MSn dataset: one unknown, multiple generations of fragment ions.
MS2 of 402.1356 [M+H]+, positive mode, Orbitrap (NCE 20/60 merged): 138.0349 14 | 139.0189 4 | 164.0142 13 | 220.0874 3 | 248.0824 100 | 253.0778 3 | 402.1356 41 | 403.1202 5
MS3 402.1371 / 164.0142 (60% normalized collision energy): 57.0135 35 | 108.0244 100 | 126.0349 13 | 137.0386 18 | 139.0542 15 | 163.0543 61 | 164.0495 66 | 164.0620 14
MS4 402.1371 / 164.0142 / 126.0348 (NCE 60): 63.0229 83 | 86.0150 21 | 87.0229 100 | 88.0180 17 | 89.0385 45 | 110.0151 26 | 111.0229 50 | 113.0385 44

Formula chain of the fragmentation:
C22H17FN5O2+, minus C14H14N4 gives C8H3FNO2+
State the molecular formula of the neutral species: C22H16FN5O2. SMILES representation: NC(=O)c1cc(NC(=O)c2cn(-c3ccccc3)nc2-c2ccncc2)ccc1F.
